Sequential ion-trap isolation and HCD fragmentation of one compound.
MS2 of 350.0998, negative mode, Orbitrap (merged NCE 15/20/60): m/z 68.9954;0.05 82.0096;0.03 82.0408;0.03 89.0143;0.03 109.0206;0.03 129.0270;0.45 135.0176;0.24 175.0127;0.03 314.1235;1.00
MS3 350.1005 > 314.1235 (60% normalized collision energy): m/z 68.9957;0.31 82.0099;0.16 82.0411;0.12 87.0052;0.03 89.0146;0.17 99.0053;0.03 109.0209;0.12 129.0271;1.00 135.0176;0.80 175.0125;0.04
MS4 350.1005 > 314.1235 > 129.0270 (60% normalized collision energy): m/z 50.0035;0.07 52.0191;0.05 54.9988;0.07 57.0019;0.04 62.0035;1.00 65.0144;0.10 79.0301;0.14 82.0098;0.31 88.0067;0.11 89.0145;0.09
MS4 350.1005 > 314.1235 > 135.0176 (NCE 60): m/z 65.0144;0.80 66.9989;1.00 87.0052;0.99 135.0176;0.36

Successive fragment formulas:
C13H16ClF3N5O- -(ClH)-> C13H15F3N5O- -(C8H12FN3O)-> C5H3F2N2-
C13H16ClF3N5O- -(ClH)-> C13H15F3N5O- -(C9H13N3O)-> C4H2F3N2-
Which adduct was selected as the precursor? [M+Cl]-
What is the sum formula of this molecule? C13H16F3N5O
SMILES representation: FC(F)(F)c1ccn(CC(=O)Nc2ccnn2CCCC)n1
